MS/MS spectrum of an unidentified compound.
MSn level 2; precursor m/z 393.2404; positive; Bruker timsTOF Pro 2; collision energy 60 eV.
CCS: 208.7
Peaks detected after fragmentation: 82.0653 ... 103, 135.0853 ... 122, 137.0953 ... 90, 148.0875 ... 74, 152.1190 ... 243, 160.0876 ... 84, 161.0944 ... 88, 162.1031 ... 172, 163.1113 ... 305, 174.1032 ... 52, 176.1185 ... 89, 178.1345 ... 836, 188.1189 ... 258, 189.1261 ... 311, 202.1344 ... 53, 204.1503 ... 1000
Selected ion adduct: [M+H]+
Deduce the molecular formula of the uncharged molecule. C22H28N6O
Q: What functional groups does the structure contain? tertiary amine, aniline nitrogen, benzene ring, piperazine, pyrimidine
Putative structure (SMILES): Cc1cc(C(C)C)nc(N2CCN(Cc3nc4ccccc4c(=O)n3C)CC2)n1
